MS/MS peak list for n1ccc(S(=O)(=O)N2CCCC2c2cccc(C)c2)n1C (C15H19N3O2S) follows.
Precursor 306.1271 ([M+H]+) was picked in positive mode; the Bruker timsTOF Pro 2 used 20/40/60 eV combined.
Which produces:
{"mz": [306.1288, 214.0653, 145.1020, 145.0076, 130.0784, 129.0705, 105.0705],
 "intensity": [999, 188, 362, 203, 176, 100, 228],
 "ann": ["C15H20N3O2S+", "C8H12N3O2S+", "C11H13+", "C4H5N2O2S+", "C10H10+", "C10H9+", "C8H9+"]}
